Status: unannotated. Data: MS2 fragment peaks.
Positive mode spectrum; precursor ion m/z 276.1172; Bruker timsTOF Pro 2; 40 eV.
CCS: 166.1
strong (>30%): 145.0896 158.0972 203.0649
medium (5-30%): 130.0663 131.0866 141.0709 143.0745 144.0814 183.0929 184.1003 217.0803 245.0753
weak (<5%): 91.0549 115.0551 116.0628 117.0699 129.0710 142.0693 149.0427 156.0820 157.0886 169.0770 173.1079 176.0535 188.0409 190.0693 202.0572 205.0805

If [M+H]+ is correct, the neutral compound is 276.1172 - 1.0073 = 275.1099 Da.
10 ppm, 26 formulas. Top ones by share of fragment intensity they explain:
C14H17N3OS +2.5 ppm, 91%
C7H14FN9S +8.1 ppm, 77%
C16H15F2NO -8.2 ppm, 66%
Selected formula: C14H17N3OS (error +2.5 ppm, RDBE 8).
Subformula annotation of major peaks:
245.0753 C13H13N2OS+, loss of methylamine (CH5N)
217.0803 C12H13N2S+, loss of C2H5NO
203.0649 C11H11N2S+, loss of C3H7NO
202.0572 C11H10N2S+, loss of C3H8NO
188.0409 C10H8N2S+, loss of C4H10NO
91.0549 C7H7+, loss of C7H11N3OS
Assign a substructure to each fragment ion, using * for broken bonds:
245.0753 *C(=O)CSc1nccn1-c1cc(C)cc(C)c1
217.0803 *CSc1nccn1-c1cc(C)cc(C)c1
203.0649 *Sc1nccn1-c1cc(C)cc(C)c1
202.0572 *Sc1nccn1-c1cc(C)cc(C)c1
Our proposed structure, CNC(=O)CSc1nccn1-c1cc(C)cc(C)c1, matches the formula C14H17N3OS.
